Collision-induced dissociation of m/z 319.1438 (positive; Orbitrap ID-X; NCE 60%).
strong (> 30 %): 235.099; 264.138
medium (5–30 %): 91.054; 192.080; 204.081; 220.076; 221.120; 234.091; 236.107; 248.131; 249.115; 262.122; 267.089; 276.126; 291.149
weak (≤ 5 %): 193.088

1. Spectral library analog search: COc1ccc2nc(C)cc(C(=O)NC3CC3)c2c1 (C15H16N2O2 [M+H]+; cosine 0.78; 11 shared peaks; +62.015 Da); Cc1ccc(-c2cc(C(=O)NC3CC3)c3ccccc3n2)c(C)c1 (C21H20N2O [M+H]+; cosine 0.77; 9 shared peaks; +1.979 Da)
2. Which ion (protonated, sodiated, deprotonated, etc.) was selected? [M+H]+
3. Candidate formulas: C20H18N2O2 (-1.0 ppm), C11H24ClFN2O5 (+2.3 ppm), C10H24FN2O6P (+2.9 ppm); 22 CHNOPSFCl formulas within 5 ppm
4. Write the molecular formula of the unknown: C20H18N2O2
5. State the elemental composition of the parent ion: C20H19N2O2+
6. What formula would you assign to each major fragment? 235.099 C16H13NO+, 220.076 C15H10NO+, 204.081 C15H10N+
7. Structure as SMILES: COc1cccc(-c2cc(C(=O)NC3CC3)c3ccccc3n2)c1
8. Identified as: N-cyclopropyl-2-(3-methoxyphenyl)quinoline-4-carboxamide
